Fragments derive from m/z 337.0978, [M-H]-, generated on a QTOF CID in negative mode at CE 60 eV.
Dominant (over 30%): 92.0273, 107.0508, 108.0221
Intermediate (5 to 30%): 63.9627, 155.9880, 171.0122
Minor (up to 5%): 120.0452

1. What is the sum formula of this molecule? C14H18N4O4S
2. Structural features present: amide, methoxy, sulfonamide, benzene ring, pyrazole
3. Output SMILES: COc1ccc(S(=O)(=O)Nc2c(C(C)C)n[nH]c2C(N)=O)cc1
